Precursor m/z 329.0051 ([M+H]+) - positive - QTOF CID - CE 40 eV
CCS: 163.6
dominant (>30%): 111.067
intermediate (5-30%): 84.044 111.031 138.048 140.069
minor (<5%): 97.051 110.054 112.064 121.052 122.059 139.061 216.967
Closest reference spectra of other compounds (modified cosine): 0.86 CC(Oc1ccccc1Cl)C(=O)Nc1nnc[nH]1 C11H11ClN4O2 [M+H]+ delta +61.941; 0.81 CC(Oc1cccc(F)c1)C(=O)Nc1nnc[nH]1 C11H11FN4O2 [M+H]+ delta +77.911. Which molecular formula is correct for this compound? C11H10BrFN4O2. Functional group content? amide, benzene ring, aryl fluoride, aryl bromide. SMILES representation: CC(Oc1ccc(F)cc1Br)C(=O)Nc1nnc[nH]1.
